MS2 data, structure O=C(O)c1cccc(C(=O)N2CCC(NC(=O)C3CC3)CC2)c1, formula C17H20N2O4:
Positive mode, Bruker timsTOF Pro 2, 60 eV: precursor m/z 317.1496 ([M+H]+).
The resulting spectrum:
strong (>30%): 121.0287 149.0247
medium (5-30%): 93.0336 103.0181
weak (<5%): 65.0390 75.0230 105.0338 133.0298
